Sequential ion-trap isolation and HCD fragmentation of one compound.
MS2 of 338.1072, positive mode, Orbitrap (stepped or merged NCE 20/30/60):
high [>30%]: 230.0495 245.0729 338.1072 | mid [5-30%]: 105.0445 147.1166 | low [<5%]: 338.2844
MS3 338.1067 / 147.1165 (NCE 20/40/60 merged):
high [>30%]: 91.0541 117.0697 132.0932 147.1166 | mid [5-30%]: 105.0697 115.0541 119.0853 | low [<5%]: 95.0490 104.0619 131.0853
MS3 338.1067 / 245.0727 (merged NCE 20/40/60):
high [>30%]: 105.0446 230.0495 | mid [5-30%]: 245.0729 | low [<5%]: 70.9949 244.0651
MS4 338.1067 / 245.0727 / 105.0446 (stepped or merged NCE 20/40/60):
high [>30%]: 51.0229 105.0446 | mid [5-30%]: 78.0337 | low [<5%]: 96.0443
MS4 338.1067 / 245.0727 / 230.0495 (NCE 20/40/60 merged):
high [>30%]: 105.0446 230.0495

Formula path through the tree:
C17H16N5OS+, minus C6H5O gives C11H11N5S+, minus CH3 gives C10H8N5S+
- Which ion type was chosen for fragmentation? [M+H]+
- What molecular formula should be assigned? C17H15N5OS
- Predicted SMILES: CCC(Oc1ccccc1)c1nn2c(-c3cccnc3)nnc2s1
- Identify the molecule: 6-(1-phenoxypropyl)-3-(pyridin-3-yl)[1,2,4]triazolo[3,4-b][1,3,4]thiadiazole
